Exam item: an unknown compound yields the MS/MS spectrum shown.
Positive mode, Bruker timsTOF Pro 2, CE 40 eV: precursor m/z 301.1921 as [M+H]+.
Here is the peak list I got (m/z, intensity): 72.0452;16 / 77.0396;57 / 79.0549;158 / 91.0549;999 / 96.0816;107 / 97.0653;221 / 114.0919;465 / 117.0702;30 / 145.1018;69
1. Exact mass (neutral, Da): 300.1838
2. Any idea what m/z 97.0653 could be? C6H9O+
3. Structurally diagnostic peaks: 91.0549 = benzyl/tropylium; 77.0396 = phenyl
4. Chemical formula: C18H24N2O2
5. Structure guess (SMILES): O=C(NC1CC2CCC1O2)NC(c1ccccc1)C1CCC1
